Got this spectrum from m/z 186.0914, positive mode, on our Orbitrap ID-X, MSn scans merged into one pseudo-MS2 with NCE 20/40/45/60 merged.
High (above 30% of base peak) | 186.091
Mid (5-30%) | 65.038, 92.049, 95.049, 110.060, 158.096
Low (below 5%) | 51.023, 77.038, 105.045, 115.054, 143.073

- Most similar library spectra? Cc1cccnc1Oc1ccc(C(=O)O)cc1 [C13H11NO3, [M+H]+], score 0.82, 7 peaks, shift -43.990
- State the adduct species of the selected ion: [M+H]+
- Possible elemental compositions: C12H11NO (+0.3 ppm), C4H13ClFN5 (-1.2 ppm)
- Which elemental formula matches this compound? C12H11NO
- Diagnostic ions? 77.038 = phenyl
- Assign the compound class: Pyridines and derivatives / Hydropyridines
- Chemical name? Pirfenidone
- Give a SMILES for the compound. Cc1ccc(=O)n(-c2ccccc2)c1
